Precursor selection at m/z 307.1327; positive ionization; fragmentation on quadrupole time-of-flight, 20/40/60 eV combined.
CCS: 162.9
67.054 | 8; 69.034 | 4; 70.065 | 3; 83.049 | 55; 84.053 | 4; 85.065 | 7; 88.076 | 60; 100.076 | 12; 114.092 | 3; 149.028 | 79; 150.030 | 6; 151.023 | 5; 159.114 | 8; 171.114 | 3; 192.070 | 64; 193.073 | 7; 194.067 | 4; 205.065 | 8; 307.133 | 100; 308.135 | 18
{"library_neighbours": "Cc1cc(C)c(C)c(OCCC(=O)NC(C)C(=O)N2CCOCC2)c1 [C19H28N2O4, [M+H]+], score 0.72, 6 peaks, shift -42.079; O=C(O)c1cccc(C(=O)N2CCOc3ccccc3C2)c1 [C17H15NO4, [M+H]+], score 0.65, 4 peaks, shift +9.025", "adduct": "[M+H]+", "candidate_formulas": "C12H22N2O5S (+1.6 ppm), C7H17F3N6O4 (-3.0 ppm), C15H21F3OS (-3.6 ppm), C18H17F3O (+7.4 ppm); 42 CHNOPSFCl formulas within 10 ppm", "formula": "C12H22N2O5S", "precursor_ion": "C12H23N2O5S+", "smiles": "CC(NS(=O)(=O)CC1CCOC1)C(=O)N1CCOCC1"}
